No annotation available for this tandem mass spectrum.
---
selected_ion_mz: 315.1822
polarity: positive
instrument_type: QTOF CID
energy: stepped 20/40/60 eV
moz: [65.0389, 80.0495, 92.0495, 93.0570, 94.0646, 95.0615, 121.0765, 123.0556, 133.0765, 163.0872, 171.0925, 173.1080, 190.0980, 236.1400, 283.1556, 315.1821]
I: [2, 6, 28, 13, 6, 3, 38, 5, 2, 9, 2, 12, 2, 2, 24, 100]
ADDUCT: [M+H]+
FORMULA: C17H22N4O2
SMILES: COC1(c2nc(C3CC3)no2)CCN(Cc2ccccn2)CC1
